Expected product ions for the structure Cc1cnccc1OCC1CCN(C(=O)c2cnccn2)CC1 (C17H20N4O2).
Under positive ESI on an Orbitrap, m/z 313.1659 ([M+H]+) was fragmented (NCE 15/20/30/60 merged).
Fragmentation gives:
79.029 10 C4H3N2+
79.054 2 C6H7+
81.070 5 C6H9+
97.039 37
105.069 5
107.024 6 C5H3N2O+
110.060 15 C6H8NO+
125.034 16
133.064 31 C9H9O+
136.050 3 C6H6N3O+
163.098 3
164.082 2 C8H10N3O+
204.113 100 C11H14N3O+
313.166 13 C17H21N4O2+
